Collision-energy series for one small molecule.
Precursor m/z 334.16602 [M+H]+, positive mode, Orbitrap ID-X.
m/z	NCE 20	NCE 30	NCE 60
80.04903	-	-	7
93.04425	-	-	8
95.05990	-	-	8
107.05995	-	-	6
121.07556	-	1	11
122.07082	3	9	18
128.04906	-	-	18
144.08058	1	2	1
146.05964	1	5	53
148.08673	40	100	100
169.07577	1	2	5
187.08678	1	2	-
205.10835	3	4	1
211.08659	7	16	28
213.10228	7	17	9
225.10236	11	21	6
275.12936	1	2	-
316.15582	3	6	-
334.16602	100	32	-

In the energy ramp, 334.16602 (C19H20N5O+) starts as the base peak and 148.08673 (C8H10N3+) ends as it.
1. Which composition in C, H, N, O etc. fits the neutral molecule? C19H19N5O
2. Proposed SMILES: Cc1ccc(N2CC(N(C)C(=O)c3nccc4ccccc34)C2)nn1
